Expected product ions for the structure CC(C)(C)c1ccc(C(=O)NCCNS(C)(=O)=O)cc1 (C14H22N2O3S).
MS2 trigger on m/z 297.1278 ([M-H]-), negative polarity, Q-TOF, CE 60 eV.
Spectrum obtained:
63.964	8	O2S-
78.974	96	HNO2S-
93.998	100	CH4NO2S-
